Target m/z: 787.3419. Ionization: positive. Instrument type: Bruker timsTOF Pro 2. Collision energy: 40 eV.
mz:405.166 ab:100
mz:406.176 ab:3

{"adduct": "[2M+Na]+", "neutral_mass": "382.1753", "formula": "C19H22N6O3"}
